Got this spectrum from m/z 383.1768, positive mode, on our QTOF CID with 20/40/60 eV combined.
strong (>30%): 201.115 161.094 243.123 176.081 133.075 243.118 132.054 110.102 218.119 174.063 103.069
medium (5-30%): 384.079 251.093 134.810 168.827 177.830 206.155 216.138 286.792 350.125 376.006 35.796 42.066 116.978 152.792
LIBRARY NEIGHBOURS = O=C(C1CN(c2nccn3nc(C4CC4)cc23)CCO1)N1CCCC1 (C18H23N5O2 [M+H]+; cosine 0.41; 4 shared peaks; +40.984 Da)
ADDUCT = [M+H]+
FORMULA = C22H23FN2O3
FRAGMENTS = 201.115 C13H15NO+
SMILES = CCOc1ccccc1C(=O)N1CCCC1C(=O)N1CCc2ccc(F)cc21
